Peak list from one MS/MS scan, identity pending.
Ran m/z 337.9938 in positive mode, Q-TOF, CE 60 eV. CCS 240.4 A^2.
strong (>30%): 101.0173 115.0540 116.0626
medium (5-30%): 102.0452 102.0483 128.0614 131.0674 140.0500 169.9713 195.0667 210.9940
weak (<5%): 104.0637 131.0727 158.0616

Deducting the [M+H]+ adduct from the precursor gives 337.9938 - 1.0073 = 336.9865 Da.
The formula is C13H12BrN3OS (-5.7 ppm, RDBE 9).
Interpreting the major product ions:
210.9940 C11H3N2OS+, loss of C2H10BrN
169.9713 C7H7Br+, loss of C6H6N3OS
116.0626 C9H8+, loss of C4H5BrN3OS
115.0540 C9H7+, loss of C4H6BrN3OS
101.0173 C3H5N2S+, loss of C10H8BrNO
The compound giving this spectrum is N-[1-(3-bromophenyl)cyclopropyl]-4-methyl-1,2,3-thiadiazole-5-carboxamide, C13H12BrN3OS, SMILES c1ccc(C2(NC(=O)c3snnc3C)CC2)cc1Br.
